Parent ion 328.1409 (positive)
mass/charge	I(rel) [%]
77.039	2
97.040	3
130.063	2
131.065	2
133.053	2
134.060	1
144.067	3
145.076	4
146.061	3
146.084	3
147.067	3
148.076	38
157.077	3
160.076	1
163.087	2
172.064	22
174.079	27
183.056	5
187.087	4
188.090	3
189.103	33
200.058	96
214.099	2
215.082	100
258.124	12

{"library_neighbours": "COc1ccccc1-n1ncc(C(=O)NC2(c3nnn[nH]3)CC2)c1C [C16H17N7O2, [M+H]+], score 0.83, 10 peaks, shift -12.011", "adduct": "[M+H]+", "formula": "C16H17N5O3", "smiles": "COc1ccccc1-n1ncc(C(=O)NC(C)c2ncon2)c1C", "instrument": "Bruker timsTOF Pro 2", "collision_energy": "40 eV", "ccs": "181.4"}
